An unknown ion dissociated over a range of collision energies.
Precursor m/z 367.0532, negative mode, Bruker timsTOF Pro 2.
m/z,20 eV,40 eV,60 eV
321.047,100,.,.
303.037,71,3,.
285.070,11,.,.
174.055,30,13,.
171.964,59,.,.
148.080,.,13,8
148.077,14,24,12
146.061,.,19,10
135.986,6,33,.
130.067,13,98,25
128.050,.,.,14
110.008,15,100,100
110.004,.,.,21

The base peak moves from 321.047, C15H14ClN2O2S-, at the lowest energy to 110.008, C5H4NS-, at the highest.
Adduct	[M+HCOO]-
Formula	C15H15ClN2O2S
Smiles	C1c2ccccc2C(NC(=O)NCc2ccc(Cl)s2)C1O
Name	1-[(5-chlorothiophen-2-yl)methyl]-3-[(1R,2S)-2-hydroxy-2,3-dihydro-1H-inden-1-yl]urea
